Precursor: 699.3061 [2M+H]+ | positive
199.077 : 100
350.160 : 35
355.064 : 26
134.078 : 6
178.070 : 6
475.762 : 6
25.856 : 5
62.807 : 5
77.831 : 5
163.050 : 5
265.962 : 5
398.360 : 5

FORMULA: C19H21F2NO3
FRAGMENTS: 134.078 C6H10F2N+
SMILES: Cc1oc(-c2ccccc2)c(C(=O)N2CCC(O)(C(F)F)CC2)c1C
NAME: 4-(difluoromethyl)-1-(4,5-dimethyl-2-phenylfuran-3-carbonyl)piperidin-4-ol
INSTRUMENT: Bruker timsTOF Pro 2
COLLISION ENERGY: 60 eV
CCS: 242.1
